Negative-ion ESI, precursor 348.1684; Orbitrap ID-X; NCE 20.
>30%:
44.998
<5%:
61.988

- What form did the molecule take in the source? [M+HCOO]-
- Elemental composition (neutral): C15H21N5O2
- SMILES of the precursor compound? Cc1nccc(N2CCN(C(=O)C3CCCC(=O)N3)CC2)n1
